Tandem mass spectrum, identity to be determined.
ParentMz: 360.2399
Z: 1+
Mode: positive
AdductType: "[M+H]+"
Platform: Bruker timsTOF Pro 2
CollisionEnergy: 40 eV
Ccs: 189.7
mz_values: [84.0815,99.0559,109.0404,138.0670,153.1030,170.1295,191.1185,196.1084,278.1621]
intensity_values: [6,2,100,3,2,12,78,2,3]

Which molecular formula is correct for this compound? C19H29N5O2
Structure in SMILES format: c1(C)cc(C(=O)N2CCCC(N3CCNC3=O)C2)nn1C1CCCCC1
